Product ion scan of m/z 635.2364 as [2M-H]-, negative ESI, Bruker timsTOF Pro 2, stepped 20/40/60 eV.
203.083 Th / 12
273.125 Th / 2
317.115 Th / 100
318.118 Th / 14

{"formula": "C16H18N2O5", "smiles": "O=C(NC1CCOC1C(=O)O)c1cccc(N2CCCC2=O)c1"}
